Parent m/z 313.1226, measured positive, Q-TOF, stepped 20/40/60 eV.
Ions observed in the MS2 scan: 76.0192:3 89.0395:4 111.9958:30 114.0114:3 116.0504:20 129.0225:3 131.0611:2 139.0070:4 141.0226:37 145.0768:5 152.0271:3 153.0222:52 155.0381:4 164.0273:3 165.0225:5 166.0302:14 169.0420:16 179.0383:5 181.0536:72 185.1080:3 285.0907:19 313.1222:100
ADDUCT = [M+H]+
FORMULA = C17H17ClN4
SMILES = N#Cc1ccc(CNC2CCN(c3ncccc3Cl)C2)cc1
